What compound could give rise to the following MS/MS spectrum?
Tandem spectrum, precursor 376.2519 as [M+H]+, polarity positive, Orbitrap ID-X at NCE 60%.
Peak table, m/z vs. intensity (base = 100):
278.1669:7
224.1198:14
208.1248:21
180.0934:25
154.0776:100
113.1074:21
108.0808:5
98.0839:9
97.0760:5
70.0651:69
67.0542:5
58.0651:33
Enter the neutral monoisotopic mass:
375.2434
Which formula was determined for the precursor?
C20H31FN5O+
Formula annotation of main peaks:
180.0934 C9H11FN3+; 154.0776 C7H9FN3+; 113.1074 C6H13N2+; 70.0651 C4H8N+; 58.0651 C3H8N+
Determine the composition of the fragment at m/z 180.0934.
C9H11FN3+
Proposed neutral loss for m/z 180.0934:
C11H20N2O
What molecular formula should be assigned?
C20H30FN5O
IHD?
8
Contained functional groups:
tertiary amine; aniline nitrogen; piperidine; piperazine; pyrimidine; aryl fluoride; alkyne
Structure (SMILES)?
CCc1ncnc(N2CCC(OCC#CCN3CCN(C)CC3)CC2)c1F
